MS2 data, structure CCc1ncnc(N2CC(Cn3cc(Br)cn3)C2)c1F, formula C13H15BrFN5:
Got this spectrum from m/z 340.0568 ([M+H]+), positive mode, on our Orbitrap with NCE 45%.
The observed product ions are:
119.0603 45 C7H7N2+
120.0681 29
139.0666 23 C7H8FN2+
142.0775 56 C6H9FN3+
154.0775 999 C7H9FN3+
158.9553 80 C4H4BrN2+
165.0697 21
174.1028 40 C10H12N3+
194.1091 287 C10H13FN3+
198.9867 238 C7H8BrN2+
340.0566 87 C13H16BrFN5+
